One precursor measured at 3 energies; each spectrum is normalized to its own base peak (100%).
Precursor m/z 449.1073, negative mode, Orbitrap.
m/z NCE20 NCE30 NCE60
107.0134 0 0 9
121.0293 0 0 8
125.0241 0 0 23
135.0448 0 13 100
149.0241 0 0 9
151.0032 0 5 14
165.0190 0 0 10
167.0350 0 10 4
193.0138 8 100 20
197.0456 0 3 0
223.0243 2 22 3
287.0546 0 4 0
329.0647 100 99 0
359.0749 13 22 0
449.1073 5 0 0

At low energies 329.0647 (C17H13O7-) dominates the spectrum; 135.0448 (C8H7O2-) does so at high energies.
Which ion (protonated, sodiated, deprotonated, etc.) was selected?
[M-H]-
Fragment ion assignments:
359.0749 C18H15O8-, 329.0647 C17H13O7-, 223.0243 C10H7O6-, 193.0138 C9H5O5-, 167.0350 C8H7O4-, 165.0190 C8H5O4-, 151.0032 C7H3O4-, 135.0448 C8H7O2-
Predicted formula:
C21H22O11
Compound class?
Flavonoids / Flavonoid glycosides
Tentative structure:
O=C1CC(c2ccc(O)c(O)c2)Oc2cc(O)c(C3OC(CO)C(O)C(O)C3O)c(O)c21
Genus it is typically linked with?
Aspalathus
